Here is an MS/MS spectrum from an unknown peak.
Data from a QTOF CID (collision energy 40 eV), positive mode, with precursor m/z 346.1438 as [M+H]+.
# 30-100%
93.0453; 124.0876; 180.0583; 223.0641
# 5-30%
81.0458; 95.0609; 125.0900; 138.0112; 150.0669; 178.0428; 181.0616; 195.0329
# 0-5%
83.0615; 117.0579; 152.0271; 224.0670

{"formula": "C17H20ClN5O", "smiles": "Clc1ccc(N2CCC(NC(=O)N(C)Cc3cnccn3)C2)cc1"}
